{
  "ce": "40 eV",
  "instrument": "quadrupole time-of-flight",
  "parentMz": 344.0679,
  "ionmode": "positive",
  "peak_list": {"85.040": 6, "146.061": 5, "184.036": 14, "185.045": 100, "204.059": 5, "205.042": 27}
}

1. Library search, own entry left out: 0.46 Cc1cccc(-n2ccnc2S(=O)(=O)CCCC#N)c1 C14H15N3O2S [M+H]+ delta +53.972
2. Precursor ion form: [M+Na]+
3. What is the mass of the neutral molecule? 321.0783
4. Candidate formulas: C22H11NO2 (-0.9 ppm), C14H15N3O4S (+1.1 ppm), C13H13FN5O2P (-1.3 ppm), C11H19ClF3NO2S (+3.0 ppm); 71 CHNOPSFCl formulas within 10 ppm
5. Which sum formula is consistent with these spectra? C14H15N3O4S
6. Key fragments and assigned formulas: 204.059 C10H10N3S+, 185.045 C9H8NNaO2+, 184.036 C9H7NNaO2+
7. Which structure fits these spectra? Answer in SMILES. S(=O)(=O)(c1cnn(C)c1C)N1CCc2cccc(C(=O)O)c21
